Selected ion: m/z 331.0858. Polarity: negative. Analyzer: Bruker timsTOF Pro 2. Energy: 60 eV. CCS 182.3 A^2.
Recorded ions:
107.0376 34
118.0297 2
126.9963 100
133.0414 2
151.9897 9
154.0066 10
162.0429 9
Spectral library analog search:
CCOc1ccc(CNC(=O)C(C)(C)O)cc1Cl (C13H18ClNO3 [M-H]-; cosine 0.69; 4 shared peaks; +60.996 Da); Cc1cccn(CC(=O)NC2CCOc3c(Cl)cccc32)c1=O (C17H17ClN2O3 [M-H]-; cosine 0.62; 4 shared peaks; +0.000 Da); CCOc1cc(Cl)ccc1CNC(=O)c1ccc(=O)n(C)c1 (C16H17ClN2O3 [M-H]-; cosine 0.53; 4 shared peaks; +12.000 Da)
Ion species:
[M-H]-
Determine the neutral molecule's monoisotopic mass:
332.0928
Candidate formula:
C17H17ClN2O3
Can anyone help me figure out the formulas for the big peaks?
162.0429 C8H6N2O2-; 154.0066 C7H5ClNO-; 151.9897 C7H3ClNO-; 126.9963 C6H4ClO-
What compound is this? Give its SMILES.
Cn1cc(C(=O)NC2CCCOc3cc(Cl)ccc32)ccc1=O
Known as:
N-(8-chloro-2,3,4,5-tetrahydro-1-benzoxepin-5-yl)-1-methyl-6-oxo-1,6-dihydropyridine-3-carboxamide
